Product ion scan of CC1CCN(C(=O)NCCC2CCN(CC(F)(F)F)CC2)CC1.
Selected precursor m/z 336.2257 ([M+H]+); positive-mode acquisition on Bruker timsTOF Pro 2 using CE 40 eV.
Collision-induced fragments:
| m/z | rel. int. |
|---|---|
| 237.122 | 72 |
| 194.116 | 30 |
| 126.092 | 100 |
| 112.038 | 12 |
| 100.113 | 40 |
| 97.065 | 7 |
| 84.081 | 9 |
| 83.086 | 30 |
Collision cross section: 172.1
